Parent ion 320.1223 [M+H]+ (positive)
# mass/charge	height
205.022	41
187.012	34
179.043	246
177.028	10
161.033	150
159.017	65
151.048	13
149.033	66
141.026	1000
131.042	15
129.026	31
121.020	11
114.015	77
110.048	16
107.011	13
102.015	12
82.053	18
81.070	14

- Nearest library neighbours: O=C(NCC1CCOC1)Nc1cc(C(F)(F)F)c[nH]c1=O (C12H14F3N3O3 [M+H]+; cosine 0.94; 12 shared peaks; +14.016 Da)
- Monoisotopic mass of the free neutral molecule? 319.1144
- Which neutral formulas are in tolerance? C13H16F3N3O3 (+2.0 ppm), C19H17N3S (+2.2 ppm), C9H18N7O4P (-2.4 ppm), C21H18ClN (+7.0 ppm), C8H19F2N5O4S (+7.7 ppm); 48 CHNOPSFCl formulas within 10 ppm
- Provide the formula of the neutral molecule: C13H16F3N3O3
- Can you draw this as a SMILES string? O=C(NCC1CCCOC1)Nc1cc(C(F)(F)F)c[nH]c1=O
- What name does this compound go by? 1-[(oxan-3-yl)methyl]-3-[2-oxo-5-(trifluoromethyl)-1,2-dihydropyridin-3-yl]urea
- Which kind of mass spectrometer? Bruker timsTOF Pro 2
- Energy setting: 60 eV
- CCS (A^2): 165.8
